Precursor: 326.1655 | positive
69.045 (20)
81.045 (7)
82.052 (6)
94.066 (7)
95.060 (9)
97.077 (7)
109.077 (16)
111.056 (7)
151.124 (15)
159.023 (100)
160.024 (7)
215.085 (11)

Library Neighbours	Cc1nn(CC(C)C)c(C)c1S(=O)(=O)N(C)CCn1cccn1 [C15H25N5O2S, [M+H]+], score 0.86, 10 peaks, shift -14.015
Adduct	[M+H]+
Formula	C14H23N5O2S
Rdbe	6
Smiles	Cc1nn(CC(C)C)c(C)c1S(=O)(=O)NCCn1ccnc1
Instrument	Bruker timsTOF Pro 2
Collision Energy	60 eV
Ccs	179.5
